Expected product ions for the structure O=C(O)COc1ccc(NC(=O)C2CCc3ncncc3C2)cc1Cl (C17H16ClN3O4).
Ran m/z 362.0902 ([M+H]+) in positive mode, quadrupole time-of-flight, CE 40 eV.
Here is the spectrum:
strong (>30%): 133.077 143.014
medium (5-30%): 106.066 131.062 161.072 362.091
weak (<5%): 303.077 304.085
Ion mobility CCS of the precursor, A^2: 192.8
